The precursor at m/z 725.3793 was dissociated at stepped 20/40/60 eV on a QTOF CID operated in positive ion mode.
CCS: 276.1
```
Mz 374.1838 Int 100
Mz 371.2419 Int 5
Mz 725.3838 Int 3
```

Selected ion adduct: [2M+Na]+. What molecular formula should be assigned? C21H25N3O2. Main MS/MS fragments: 374.1838 C21H25N3NaO2+.
